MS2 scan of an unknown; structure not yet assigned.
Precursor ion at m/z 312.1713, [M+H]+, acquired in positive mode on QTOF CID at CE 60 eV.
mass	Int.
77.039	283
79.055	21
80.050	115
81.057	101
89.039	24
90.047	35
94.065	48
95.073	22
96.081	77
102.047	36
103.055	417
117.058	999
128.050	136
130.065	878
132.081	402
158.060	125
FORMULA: C18H21N3O2
SMILES: Cc1noc(C)c1C(C)CNC(=O)c1cc2c(C)cccn2c1
